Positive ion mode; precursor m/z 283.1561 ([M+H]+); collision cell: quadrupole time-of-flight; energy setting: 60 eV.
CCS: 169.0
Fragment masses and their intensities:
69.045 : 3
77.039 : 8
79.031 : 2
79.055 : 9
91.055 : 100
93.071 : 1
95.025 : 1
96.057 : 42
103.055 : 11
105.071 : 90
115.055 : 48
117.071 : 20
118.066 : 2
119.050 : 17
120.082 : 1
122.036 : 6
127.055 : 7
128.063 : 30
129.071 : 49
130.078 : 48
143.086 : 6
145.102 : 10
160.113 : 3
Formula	C16H18N4O
Groups	urea, benzene ring, pyrrolidine, pyrimidine
Smiles	Cc1ccccc1C1CCCN1C(=O)Nc1ccncn1
